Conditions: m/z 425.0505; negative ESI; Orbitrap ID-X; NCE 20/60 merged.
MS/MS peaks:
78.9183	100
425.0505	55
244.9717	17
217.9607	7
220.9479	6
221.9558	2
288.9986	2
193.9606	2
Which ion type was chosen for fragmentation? [M-H]-
Write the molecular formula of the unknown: C21H19BrN2O3
Proposed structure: O=C(c1c[nH]c2ccc(Br)cc12)C1CCCN1C(=O)OCc1ccccc1
